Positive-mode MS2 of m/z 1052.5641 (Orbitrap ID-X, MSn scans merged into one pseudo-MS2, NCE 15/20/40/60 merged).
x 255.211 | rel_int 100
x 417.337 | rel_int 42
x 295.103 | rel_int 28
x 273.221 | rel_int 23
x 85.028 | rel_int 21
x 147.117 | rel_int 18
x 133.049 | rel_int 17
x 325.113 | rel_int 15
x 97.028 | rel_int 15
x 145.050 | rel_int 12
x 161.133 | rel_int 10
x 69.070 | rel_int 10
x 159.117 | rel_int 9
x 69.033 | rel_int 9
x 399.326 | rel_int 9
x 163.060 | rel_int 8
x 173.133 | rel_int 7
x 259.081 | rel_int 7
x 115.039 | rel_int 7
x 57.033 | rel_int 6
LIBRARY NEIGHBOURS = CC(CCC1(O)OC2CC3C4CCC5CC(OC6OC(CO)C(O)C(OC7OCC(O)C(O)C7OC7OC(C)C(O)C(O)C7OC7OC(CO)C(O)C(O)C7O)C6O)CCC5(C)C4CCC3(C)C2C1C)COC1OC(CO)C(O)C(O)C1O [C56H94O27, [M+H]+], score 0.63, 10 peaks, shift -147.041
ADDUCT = [M+NH4]+
NEUTRAL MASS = 1034.5298
FORMULA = C50H82O22
PRECURSOR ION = C50H86NO22+
FRAGMENTS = 417.337 C27H45O3+; 273.221 C19H29O+; 255.211 C19H27+; 147.117 C11H15+; 85.028 C4H5O2+
CLASS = Steroidal glycosides
SMILES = C12(C)CCC3C(CCC4CC(OC5OC(CO)C(OC6OC(COC7OCC(O)C(O)C7O)C(OC7OC(CO)C(O)C(O)C7O)C(O)C6O)C(O)C5O)CCC43C)C1CC1OC3(CCC(C)CO3)C(C)C12
REPORTED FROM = Asparagus filicinus
